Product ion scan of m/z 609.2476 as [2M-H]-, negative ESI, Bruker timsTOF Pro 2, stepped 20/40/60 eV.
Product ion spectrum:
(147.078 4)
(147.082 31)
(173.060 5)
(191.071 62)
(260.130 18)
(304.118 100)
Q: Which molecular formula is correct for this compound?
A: C16H19NO5
Q: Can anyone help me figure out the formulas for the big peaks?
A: 304.118 C16H18NO5-; 260.130 C15H18NO3-; 173.060 C11H9O2-; 147.082 C10H11O-
Q: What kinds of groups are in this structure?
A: carboxylic acid; amide; benzene ring; morpholine
Q: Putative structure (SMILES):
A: C1(C(=O)N2CCOCC2C(=O)O)Cc2cc(C)c(C)cc2O1
